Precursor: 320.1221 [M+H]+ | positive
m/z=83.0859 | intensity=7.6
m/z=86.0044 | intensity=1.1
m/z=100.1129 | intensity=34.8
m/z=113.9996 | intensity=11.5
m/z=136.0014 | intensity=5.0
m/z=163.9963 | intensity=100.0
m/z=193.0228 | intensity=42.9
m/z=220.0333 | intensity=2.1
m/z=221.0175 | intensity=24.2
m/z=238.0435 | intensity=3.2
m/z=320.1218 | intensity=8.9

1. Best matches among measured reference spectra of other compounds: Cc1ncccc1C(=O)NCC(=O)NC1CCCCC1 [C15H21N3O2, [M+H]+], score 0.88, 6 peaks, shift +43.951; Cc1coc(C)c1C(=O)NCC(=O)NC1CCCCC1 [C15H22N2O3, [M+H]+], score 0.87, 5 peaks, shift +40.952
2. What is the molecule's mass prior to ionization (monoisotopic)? 319.1144
3. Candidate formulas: C15H20ClF2NO2 (-0.8 ppm), C13H16F3N3O3 (+1.4 ppm), C17H19FNO2P (+3.4 ppm); 49 CHNOPSFCl formulas within 10 ppm
4. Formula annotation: C13H16F3N3O3
5. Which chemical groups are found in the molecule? amide, trifluoromethyl
6. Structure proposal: N(C(=O)CNC(=O)c1ncoc1C(F)(F)F)C1CCCCC1
7. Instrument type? Bruker timsTOF Pro 2
8. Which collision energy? stepped 20/40/60 eV
9. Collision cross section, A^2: 172.8
